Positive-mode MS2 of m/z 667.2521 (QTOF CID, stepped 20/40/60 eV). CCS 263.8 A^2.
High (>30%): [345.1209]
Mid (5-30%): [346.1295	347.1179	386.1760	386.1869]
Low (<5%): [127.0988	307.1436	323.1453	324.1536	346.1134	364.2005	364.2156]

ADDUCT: [2M+Na]+
FORMULA: C19H18N2O3
GROUPS: amide, benzene ring, pyridine, furan
SMILES: Cc1cccc(Cn2cccc(C(=O)NCc3ccoc3)c2=O)c1
